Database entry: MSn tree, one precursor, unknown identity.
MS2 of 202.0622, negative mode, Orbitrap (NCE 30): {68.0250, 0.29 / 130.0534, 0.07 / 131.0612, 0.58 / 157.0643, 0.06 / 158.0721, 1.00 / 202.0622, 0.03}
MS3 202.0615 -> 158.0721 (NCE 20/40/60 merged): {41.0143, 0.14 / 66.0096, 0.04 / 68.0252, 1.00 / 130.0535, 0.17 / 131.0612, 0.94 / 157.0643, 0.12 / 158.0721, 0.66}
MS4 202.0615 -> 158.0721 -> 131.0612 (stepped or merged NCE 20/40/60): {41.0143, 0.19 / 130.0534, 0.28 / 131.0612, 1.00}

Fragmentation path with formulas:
C10H8N3O2- -(CO2)-> C9H8N3- -(CHN)-> C8H7N2-
Question: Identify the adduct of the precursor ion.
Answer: [M-H]-
Question: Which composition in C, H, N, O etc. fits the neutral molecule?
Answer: C10H9N3O2
Question: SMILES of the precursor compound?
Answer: Cc1cc(-n2cncn2)ccc1C(=O)O
